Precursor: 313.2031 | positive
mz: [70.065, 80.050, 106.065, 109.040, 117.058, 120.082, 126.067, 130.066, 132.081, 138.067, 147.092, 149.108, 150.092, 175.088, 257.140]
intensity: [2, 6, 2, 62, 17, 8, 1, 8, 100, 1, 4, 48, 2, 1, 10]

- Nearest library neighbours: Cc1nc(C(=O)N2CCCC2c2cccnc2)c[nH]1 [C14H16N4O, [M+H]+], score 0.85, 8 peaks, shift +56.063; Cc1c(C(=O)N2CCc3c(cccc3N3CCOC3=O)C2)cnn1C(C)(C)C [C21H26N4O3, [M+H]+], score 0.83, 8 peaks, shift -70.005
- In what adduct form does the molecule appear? [M+H]+
- Which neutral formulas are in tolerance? C10H26ClFN8 (+1.7 ppm), C18H24N4O (+2.6 ppm), C16H29N2O2P (-2.7 ppm), C13H24F4N4 (+6.8 ppm), C15H28N4OS (-8.2 ppm); 19 CHNOPSFCl formulas within 10 ppm
- Predicted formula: C18H24N4O
- Structural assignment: Cc1cc(C(=O)N2CCCC2c2ccccn2)nn1C(C)(C)C
- Which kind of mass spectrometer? Bruker timsTOF Pro 2
- CE: 40 eV
- Collision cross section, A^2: 178.8
